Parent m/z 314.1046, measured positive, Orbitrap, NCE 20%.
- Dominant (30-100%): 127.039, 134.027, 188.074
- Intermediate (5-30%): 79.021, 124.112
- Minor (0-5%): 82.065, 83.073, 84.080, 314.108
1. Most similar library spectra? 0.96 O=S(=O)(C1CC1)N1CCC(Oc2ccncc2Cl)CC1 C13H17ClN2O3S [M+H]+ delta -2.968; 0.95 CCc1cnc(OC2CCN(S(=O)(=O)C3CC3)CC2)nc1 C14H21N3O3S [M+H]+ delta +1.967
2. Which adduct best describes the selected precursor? [M+H]+
3. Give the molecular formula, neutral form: C14H19NO5S
4. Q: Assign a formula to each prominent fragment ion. 188.074 C8H14NO2S+; 134.027 C4H8NO2S+; 127.039 C6H7O3+; 79.021 C2H7OS+
5. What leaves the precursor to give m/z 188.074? C6H6O3
6. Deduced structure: C1CN(S(=O)(=O)C2CC2)CCC1Oc1cc(C)oc(=O)c1
